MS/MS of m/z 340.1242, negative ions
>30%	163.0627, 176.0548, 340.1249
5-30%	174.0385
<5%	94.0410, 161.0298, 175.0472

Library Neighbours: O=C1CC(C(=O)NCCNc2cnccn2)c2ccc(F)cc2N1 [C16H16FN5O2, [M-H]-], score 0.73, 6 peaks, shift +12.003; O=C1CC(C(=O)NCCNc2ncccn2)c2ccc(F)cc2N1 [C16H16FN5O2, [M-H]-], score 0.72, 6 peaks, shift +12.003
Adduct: [M-H]-
Neutral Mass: 341.1310
Formula: C17H19N5OS
Precursor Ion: C17H18N5OS-
Smiles: Cc1cc(C)c2c(C)c(C(=O)NCCNc3cnccn3)sc2n1
Instrument: Bruker timsTOF Pro 2
Collision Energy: 20/40/60 eV combined
Ccs: 187.4
